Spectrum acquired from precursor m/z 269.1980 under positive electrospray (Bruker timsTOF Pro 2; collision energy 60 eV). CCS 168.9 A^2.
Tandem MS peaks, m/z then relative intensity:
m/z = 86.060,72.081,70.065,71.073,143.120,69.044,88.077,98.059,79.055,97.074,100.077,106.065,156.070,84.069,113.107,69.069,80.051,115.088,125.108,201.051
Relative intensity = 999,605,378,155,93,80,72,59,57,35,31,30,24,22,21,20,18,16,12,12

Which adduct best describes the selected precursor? [M+H]+. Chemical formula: C13H24N4O2. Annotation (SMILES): CCNC(=O)CN(CC)Cc1nnc(C(C)(C)C)o1.
